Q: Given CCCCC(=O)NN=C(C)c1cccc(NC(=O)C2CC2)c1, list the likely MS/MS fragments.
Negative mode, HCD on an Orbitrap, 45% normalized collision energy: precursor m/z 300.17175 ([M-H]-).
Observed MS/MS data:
abundant (over 30%)	185.07114 [C11H9N2O-] 201.10241 [C12H13N2O-]
less abundant (5 to 30%)	216.11325 [C12H14N3O-] 148.08723 [C8H10N3-] 300.17083 [C17H22N3O2-] 214.09775 [C12H12N3O-] 100.07617 [C5H10NO-] 282.16016 [C17H20N3O-] 232.14455 [C13H18N3O-]
low abundance (up to 5%)	41.99804 [CNO-] 214.13429 [C13H16N3-] 133.07645 [C8H9N2-] 200.09457 [C12H12N2O-] 202.08624 199.08684 [C12H11N2O-] 160.07599 [C10H10NO-] 272.16458 117.04533 146.07170 [C8H8N3-] 174.09143 [C11H12NO-]
